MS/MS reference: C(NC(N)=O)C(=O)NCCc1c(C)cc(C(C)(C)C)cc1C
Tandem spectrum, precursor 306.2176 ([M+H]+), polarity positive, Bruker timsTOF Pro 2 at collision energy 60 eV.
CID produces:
strong (over 30%)	105.0699 [C8H9+] 131.0862 [C10H11+] 133.1015 [C10H13+] 159.1172 [C12H15+] 174.1412 [C13H18+]
medium (5 to 30%)	91.0538 [C7H7+] 117.0706 [C9H9+] 119.0857 [C9H11+] 144.0943 [C11H12+] 145.1001 [C11H13+] 147.1172 [C11H15+] 189.1636 [C14H21+]
